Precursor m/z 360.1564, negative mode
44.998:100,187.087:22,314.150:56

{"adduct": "[M+HCOO]-", "formula": "C17H21N3O3", "fragments": "314.150 C17H20N3O3-", "groups": "lactam, urea, benzene ring", "smiles": "O=C(NCC1CCCO1)Nc1cc2c3c(c1)CCN3C(=O)CC2", "instrument": "Orbitrap ID-X", "collision_energy": "NCE 20"}
